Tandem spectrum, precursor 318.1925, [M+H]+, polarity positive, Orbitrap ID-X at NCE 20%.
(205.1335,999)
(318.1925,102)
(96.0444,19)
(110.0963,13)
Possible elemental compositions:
C16H23N5O2 (+0.2 ppm), C11H24ClN9 (+2.9 ppm), C15H27NO6 (+4.4 ppm); 9 CHNOPSFCl formulas within 5 ppm
State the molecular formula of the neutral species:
C16H23N5O2
Output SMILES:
COCc1cn(C2CC3CCC(C2)N3Cc2coc(C)n2)nn1
